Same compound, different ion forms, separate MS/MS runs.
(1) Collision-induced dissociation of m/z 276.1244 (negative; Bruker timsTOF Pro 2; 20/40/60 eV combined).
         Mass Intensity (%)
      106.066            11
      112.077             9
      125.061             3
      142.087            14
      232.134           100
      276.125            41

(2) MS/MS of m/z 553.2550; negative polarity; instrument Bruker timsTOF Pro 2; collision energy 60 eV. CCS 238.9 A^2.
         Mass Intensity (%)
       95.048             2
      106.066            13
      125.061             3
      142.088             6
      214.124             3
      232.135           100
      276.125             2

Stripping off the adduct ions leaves 277.1317 from 276.1244 as [M-H]-; 277.1311 from 553.2550 as [2M-H]-.
MolecularFormula: C15H19NO4. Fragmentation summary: from the [2M-H]- precursor, 232.135 C14H18NO2-, 142.088 C7H12NO2-, 125.061 C7H9O2-, 106.066 C7H8N-. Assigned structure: Cc1ccc(C(=O)O)cc1NC(=O)CC1CCOCC1.
